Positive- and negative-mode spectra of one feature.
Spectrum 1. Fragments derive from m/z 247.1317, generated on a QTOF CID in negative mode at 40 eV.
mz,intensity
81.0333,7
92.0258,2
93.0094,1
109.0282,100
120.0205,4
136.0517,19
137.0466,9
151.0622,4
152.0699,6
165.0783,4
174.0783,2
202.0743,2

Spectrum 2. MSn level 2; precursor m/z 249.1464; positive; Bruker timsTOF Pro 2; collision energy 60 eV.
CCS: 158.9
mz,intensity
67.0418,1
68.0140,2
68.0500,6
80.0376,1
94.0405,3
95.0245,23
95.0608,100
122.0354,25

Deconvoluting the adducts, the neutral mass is 248.1390 from 247.1317 as [M-H]-, 248.1391 from 249.1464 as [M+H]+.
Formula	C11H16N6O
Fragments	from the [M+H]+ precursor, 122.0354 C5H4N3O+, 95.0608 C5H7N2+, 95.0245 C4H3N2O+
Smiles	CN(C)C(=O)c1cn[nH]c1NCc1ccnn1C
